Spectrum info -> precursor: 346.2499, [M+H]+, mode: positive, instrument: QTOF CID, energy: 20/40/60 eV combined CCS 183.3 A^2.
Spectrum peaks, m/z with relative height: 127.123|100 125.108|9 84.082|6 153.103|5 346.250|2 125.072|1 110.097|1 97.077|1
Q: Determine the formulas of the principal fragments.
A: 127.123 C7H15N2+; 125.108 C7H13N2+; 84.082 C5H10N+
Q: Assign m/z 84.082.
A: C5H10N+
Q: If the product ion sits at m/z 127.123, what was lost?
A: C13H17NO2
Q: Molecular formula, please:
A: C20H31N3O2
Q: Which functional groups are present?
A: alcohol, tertiary amine, urea, benzene ring, piperazine, pyrrolidine
Q: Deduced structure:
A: CC(C)(CO)C(CNC(=O)N1CCN2CCCC2C1)c1ccccc1
